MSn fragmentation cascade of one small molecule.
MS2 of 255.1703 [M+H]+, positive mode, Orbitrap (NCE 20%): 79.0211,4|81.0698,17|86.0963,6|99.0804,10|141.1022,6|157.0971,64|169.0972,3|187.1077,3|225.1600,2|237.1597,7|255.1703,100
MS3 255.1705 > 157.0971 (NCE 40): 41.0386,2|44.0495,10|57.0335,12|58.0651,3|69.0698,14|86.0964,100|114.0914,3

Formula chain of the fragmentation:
C13H23N2O3+ -(C6H10O)-> C7H13N2O2+
FORMULA: C13H22N2O3
NAME: 5,5-diethyl-3-[(oxan-3-yl)methyl]imidazolidine-2,4-dione
SMILES: CCC1(CC)NC(=O)N(CC2CCCOC2)C1=O
